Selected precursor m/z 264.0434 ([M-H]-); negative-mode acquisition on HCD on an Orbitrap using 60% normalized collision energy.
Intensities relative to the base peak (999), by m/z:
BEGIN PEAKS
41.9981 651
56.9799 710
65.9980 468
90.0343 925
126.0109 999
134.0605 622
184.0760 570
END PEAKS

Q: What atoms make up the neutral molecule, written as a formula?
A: C13H12ClNO3
Q: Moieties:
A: carboxylic acid, amide, benzene ring, aryl chloride
Q: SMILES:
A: O=C(O)c1ccc(NC(=O)C2CC=CC2)cc1Cl
